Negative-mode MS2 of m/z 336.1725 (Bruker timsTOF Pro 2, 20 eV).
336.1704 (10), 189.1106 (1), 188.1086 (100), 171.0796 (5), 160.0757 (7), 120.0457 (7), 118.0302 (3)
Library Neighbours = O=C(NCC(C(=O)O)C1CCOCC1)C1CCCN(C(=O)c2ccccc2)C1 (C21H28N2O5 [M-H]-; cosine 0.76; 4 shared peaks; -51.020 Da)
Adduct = [M-H]-
Formula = C20H23N3O2
Smiles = CC(NC(=O)NC1CC2(CCC2)Oc2ccccc21)c1cccnc1
